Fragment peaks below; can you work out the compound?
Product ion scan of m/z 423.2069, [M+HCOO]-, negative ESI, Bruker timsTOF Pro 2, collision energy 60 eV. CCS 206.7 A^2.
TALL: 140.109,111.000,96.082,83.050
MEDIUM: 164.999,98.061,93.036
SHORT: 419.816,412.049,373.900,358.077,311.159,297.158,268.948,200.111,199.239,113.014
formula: C21H31ClN2O2
smiles: C(C)(C)(C)CC(NC(=O)N1CCC(O)(C2CC2)CC1)c1ccc(Cl)cc1
